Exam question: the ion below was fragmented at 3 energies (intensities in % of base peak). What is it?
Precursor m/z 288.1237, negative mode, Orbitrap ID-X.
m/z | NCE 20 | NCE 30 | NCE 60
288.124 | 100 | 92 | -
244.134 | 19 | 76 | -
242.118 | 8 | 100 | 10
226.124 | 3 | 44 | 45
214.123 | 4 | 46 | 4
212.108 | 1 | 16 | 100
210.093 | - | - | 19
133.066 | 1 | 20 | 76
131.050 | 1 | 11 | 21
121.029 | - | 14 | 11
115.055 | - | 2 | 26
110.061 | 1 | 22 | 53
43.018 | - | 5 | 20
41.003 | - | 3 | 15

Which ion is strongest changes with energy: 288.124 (C16H18NO4-) at the low end, 212.108 (C14H14NO-) at the high end.
Question: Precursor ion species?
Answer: [M-H]-
Question: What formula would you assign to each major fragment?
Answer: 244.134 C15H18NO2-, 242.118 C15H16NO2-, 226.124 C15H16NO-, 214.123 C14H16NO-, 212.108 C14H14NO-, 210.093 C14H12NO-, 133.066 C9H9O-, 131.050 C9H7O-
Question: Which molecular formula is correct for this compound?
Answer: C16H19NO4
Question: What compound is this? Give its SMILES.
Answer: O=C(O)C1CCCCN1C(=O)c1cccc2c1COCC2
